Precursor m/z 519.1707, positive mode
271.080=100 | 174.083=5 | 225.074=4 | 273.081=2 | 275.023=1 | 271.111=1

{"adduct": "[2M+Na]+", "formula": "C11H12N4O3", "groups": "carboxylic acid; amide; pyrazole; pyrimidine", "name": "2-({5,7-dimethylpyrazolo[1,5-a]pyrimidin-3-yl}formamido)acetic acid", "smiles": "Cc1cc(C)n2ncc(C(=O)NCC(=O)O)c2n1", "instrument": "Bruker timsTOF Pro 2", "collision_energy": "20/40/60 eV combined", "ccs": "224.7"}
